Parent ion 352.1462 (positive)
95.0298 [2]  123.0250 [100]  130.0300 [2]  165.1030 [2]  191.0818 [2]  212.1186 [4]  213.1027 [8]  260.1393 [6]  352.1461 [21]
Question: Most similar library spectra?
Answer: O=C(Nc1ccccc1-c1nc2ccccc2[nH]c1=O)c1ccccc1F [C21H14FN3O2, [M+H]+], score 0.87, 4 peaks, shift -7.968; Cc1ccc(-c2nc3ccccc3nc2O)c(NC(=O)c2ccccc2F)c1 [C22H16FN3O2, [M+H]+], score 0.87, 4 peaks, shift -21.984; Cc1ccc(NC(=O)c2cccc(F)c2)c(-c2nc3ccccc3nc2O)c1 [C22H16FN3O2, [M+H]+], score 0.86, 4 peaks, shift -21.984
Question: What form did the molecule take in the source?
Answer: [M+H]+
Question: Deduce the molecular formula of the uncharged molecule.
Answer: C20H18FN3O2
Question: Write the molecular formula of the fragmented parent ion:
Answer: C20H19FN3O2+
Question: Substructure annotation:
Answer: amide; nitrile; benzene ring; piperidine; aryl fluoride
Question: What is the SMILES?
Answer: N#Cc1cccc(C(=O)N2CCC(NC(=O)c3ccc(F)cc3)CC2)c1
Question: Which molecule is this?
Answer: N-[1-(3-cyanobenzoyl)piperidin-4-yl]-4-fluorobenzamide
Question: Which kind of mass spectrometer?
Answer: Bruker timsTOF Pro 2
Question: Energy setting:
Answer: 20 eV
Question: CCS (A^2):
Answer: 186.7
